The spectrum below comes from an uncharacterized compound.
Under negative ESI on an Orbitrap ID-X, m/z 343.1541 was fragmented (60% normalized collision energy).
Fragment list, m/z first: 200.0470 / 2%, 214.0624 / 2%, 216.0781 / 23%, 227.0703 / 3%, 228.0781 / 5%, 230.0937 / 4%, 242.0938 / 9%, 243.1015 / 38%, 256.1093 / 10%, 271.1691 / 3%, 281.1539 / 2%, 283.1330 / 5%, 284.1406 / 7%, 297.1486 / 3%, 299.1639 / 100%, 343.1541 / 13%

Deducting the [M-H]- adduct from the precursor gives 343.1541 + 1.0073 = 344.1614 Da.
Only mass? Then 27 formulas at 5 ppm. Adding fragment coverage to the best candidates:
C10H22F2N6O5 -1.7 ppm, 78%
C18H26F2O2S -2.3 ppm, 99%
C20H24O5 -2.9 ppm, 100%
C11H26FN4O5P -3.2 ppm, 74%
Peak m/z 281.1539 is consistent with C19H21O2-, a subformula of C20H24O5 but not of C18H26F2O2S.
Result: C20H24O5 explains the most MS/MS signal at -2.9 ppm, RDBE 9.
Explaining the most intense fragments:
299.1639 C19H23O3-, loss of carbon dioxide (CO2)
284.1406 C18H20O3-, loss of C2H3O2
283.1330 C18H19O3-, loss of C2H4O2
256.1093 C16H16O3-, loss of C4H7O2
243.1015 C15H15O3-, loss of C5H8O2
242.0938 C15H14O3-, loss of C5H9O2
230.0937 C14H14O3-, loss of C6H9O2
228.0781 C14H12O3-, loss of C6H11O2
216.0781 C13H12O3-, loss of C7H11O2
Fragment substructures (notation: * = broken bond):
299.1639 *C1C(=O)c2cc(C(C)C)c(O)c(O)c2C2(*)CCCC(C)(C)C12
What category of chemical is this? Prenol lipids / Terpene lactones
Answer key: Galdosol (C20H24O5); SMILES CC(C)c1cc2c(c(O)c1O)C13CCCC(C)(C)C1C(OC3=O)C2=O
